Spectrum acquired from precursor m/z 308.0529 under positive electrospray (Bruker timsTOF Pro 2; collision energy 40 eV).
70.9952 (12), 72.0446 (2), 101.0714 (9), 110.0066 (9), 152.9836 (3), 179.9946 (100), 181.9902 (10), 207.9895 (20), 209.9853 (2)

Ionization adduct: [M+H]+. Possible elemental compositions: C10H14FN3O3S2 (-1.4 ppm), C7H12F3N3O5S (+2.1 ppm), C13H13N3O2S2 (+2.3 ppm), C9H14Cl2F3N3O (-3.2 ppm), C12H9F4NO4 (-3.7 ppm); 68 CHNOPSFCl formulas within 10 ppm. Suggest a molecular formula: C13H13N3O2S2. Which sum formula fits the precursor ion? C13H14N3O2S2+. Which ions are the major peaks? 207.9895 C9H6NOS2+, 179.9946 C8H6NS2+, 110.0066 C5H4NS+, 101.0714 C4H9N2O+. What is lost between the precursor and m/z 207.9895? C4H8N2O. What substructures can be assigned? amide, lactam, piperazine, thiophene, thiazole. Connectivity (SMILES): O=C1CN(C(=O)Cc2csc(-c3ccsc3)n2)CCN1.
